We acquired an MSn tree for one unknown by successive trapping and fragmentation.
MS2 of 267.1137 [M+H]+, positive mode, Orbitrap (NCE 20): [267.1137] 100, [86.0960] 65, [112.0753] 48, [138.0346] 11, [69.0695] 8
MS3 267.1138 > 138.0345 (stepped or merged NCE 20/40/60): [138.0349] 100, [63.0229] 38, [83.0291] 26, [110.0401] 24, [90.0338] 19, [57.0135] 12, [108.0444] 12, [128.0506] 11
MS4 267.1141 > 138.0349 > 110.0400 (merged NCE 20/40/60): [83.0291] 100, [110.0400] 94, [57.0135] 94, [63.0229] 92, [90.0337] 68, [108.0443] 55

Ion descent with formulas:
C13H16FN2O3+ -(C6H11NO2)-> C7H5FNO+ -(CO)-> C6H5FN+
FORMULA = C13H15FN2O3
SMILES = O=C(O)c1ccc(NC(=O)N2CCCCC2)c(F)c1
NAME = 3-fluoro-4-[(piperidine-1-carbonyl)amino]benzoic acid
